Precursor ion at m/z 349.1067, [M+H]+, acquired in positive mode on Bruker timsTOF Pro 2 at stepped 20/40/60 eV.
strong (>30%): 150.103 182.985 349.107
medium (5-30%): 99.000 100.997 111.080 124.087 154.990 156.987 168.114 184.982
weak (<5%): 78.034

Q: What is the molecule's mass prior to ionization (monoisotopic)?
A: 348.0989
Q: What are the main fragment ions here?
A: 182.985 C8H4ClO3+; 154.990 C7H4ClO2+; 150.103 C8H12N3+; 124.087 C6H10N3+; 99.000 C5H4Cl+
Q: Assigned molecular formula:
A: C16H17ClN4O3
Q: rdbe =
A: 10
Q: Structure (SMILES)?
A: CCc1nnc2n1CC(NC(=O)c1cc(Cl)c3c(c1)OCO3)CC2
